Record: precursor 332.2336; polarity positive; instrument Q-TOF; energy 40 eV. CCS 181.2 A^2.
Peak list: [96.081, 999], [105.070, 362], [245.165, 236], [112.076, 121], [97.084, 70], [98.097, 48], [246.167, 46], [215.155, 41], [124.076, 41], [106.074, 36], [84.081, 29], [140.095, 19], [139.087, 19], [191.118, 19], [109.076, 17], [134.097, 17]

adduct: [M+H]+
neutral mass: 331.2260
precursor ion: C19H30N3O2+
fragments: 245.165 C15H21N2O+; 112.076 C6H10NO+; 105.070 C8H9+; 98.097 C6H12N+; 96.081 C6H10N+
neutral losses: C4H9NO (morpholine) to 245.165
diagnostic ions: 84.081 = tetrahydropyridinium (piperidine type)
formula: C19H29N3O2
rdbe: 7
groups: amide, tertiary amine, benzene ring, piperidine, morpholine
smiles: Cc1cccc(CNC(=O)CN2CCCC(N3CCOCC3)C2)c1
